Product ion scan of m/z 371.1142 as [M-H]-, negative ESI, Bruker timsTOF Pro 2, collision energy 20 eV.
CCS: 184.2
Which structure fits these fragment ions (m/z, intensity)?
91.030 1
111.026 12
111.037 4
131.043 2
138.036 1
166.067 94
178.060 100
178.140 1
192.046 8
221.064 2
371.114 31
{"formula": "C16H16F4N4O2", "fragments": "192.046 C10H7FNO2-; 178.060 C6H7F3N3-; 166.067 C9H9FNO-; 111.026 C6H4FO-", "name": "3-[1-ethyl-5-(trifluoromethyl)-1H-pyrazol-4-yl]-1-[(4S)-8-fluoro-3,4-dihydro-2H-1-benzopyran-4-yl]urea", "smiles": "c12c(F)cccc1C(NC(=O)Nc1cnn(CC)c1C(F)(F)F)CCO2"}
